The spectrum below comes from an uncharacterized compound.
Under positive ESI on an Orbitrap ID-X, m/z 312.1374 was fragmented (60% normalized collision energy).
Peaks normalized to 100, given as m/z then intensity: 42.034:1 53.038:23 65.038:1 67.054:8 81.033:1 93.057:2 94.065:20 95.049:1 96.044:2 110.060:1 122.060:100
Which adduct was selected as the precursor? [M+H]+
Formula: C14H21N3O3S
Elucidated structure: COc1ccc(CN2CCN(S(=O)(=O)C3CC3)CC2)cn1
What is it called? 1-(CYCLOPROPANESULFONYL)-4-[(6-METHOXYPYRIDIN-3-YL)METHYL]PIPERAZINE
